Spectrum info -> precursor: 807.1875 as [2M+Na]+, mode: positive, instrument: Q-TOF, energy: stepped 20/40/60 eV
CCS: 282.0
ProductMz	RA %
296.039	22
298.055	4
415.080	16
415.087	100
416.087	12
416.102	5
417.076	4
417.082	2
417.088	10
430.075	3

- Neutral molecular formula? C17H20N4O3S2
